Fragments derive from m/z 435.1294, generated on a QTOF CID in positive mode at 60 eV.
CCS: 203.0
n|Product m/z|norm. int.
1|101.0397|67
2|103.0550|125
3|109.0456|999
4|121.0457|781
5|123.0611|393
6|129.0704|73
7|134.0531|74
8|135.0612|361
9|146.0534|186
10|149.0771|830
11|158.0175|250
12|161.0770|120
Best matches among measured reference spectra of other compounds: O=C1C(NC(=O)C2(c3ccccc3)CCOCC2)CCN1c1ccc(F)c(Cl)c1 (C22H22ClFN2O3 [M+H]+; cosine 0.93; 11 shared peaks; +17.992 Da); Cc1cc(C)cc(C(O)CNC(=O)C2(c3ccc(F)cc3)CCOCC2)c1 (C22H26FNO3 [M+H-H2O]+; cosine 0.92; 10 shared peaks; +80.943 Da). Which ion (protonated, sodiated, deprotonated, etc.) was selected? [M+H]+. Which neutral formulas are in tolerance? C24H25Cl2FO2 (+1.3 ppm), C28H16F2N2O (-2.2 ppm), C22H21ClF2N2O3 (+2.9 ppm), C17H24FN2O8P (-7.6 ppm), C14H26F3N4O2PS2 (+7.9 ppm); 262 CHNOPSFCl formulas within 10 ppm. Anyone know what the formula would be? C22H21ClF2N2O3. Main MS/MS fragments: 134.0531 C9H7F+, 129.0704 C10H9+. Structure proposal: O=C1C(NC(=O)C2(c3ccc(F)cc3)CCOCC2)CCN1c1ccc(Cl)c(F)c1.
